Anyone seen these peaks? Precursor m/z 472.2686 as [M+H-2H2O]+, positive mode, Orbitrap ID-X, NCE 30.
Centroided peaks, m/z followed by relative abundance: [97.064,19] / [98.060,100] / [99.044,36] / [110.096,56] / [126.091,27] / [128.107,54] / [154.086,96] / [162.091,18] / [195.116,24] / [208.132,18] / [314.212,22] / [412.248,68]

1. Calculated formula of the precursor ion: C27H38NO6+
2. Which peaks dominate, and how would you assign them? 412.248 C25H34NO4+; 195.116 C15H15+; 154.086 C8H12NO2+; 128.107 C7H14NO+; 126.091 C7H12NO+; 110.096 C7H12N+; 99.044 C5H7O2+; 98.060 C5H8NO+
3. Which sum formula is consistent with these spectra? C27H41NO8
4. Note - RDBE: 8
5. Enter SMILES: C1(C)CC(NC(=O)C=CC(C)OC(C)=O)C(C)OC1CC=C(C)C=CC1OC(C)(O)CC2(CO2)C1O
6. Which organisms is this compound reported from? Burkholderia thailandensis
